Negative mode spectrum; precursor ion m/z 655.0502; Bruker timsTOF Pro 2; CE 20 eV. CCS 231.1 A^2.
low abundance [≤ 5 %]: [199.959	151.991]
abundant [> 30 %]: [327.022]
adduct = [2M-H]-
formula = C13H13ClN2O4S
smiles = N#Cc1cc(Cl)ccc1S(=O)(=O)N(CC(=O)O)C1CCC1
